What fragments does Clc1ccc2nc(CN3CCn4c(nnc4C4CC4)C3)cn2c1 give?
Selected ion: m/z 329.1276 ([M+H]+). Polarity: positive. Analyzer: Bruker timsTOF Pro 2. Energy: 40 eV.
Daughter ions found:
165.022 [100] [C8H6ClN2+]; 164.106 [81] [C8H12N4+]; 163.098 [23] [C8H11N4+]; 149.082 [22] [C7H9N4+]; 139.006 [14]; 167.037 [10] [C8H8ClN2+]; 136.088 [5] [C7H10N3+]; 136.075 [4] [C6H8N4+]; 179.037 [4] [C9H8ClN2+]; 122.071 [4] [C6H8N3+]; 135.067 [3] [C6H7N4+]; 220.064 [2] [C11H11ClN3+]; 109.064 [2] [C5H7N3+]
CCS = 172.8
